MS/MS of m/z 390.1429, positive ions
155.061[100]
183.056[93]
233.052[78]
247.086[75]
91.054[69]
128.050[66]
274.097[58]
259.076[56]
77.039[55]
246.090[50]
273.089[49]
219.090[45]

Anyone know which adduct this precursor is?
[M+H]+
Elemental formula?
C20H18F3N3O2
Which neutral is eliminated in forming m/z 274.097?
C3H7F3O
Structure, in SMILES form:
CCOc1ccc(NC(=O)c2cnn(-c3ccccc3C)c2C(F)(F)F)cc1
Instrument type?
Bruker timsTOF Pro 2
Energy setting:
60 eV
CCS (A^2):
191.6
